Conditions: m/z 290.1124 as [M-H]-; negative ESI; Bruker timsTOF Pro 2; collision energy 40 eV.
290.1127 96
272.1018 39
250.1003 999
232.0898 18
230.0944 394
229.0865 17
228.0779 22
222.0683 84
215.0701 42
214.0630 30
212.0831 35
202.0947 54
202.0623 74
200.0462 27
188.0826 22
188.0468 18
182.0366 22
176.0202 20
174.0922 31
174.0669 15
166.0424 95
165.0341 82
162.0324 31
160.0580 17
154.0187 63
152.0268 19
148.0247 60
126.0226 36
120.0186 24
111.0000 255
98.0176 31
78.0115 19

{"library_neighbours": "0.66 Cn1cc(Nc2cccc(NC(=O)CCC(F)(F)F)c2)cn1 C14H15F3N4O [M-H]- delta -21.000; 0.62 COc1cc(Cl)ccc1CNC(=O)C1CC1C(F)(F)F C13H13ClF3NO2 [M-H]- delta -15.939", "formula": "C12H16F3N3O2", "fragments": "272.1018 C12H13F3N3O-, 250.1003 C12H13FN3O2-, 230.0944 C12H12N3O2-, 222.0683 C10H9FN3O2-, 166.0424 C7H5FN3O-, 148.0247 C5H3F3N2-", "smiles": "Cc1[nH]nc(C(F)(F)F)c1C(=O)N1CCCC(C)(O)C1"}
